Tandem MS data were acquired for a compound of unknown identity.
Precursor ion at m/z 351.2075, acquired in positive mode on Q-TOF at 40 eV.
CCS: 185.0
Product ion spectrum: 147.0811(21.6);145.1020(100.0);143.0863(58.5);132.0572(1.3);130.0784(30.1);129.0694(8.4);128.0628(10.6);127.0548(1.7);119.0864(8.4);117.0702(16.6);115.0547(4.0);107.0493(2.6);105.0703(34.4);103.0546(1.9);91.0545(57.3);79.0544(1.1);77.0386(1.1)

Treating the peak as [M+H]+ leaves a neutral of 351.2075 - 1.0073 = 350.2002 Da.
Taking C22H26N2O2 from the 33 candidates at 10 ppm (+2.3 ppm error, RDBE 11).
Taking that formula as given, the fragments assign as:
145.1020 C11H13+, loss of C11H14N2O2
143.0863 C11H11+, loss of C11H16N2O2
130.0784 C10H10+, loss of C12H17N2O2
105.0703 C8H9+, loss of C14H18N2O2
91.0545 C7H7+, loss of C15H20N2O2; benzyl/tropylium
Possible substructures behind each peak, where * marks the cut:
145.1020 *CC(C*)Cc1cccc(C)c1
143.0863 *CC(C*)Cc1cccc(C)c1
105.0703 *Cc1cccc(C)c1
91.0545 *c1cccc(C)c1
The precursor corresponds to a C22H26N2O2 species with structure Cc1cccc(CC2CN(C(=O)NC(C)C3COc4ccccc43)C2)c1.
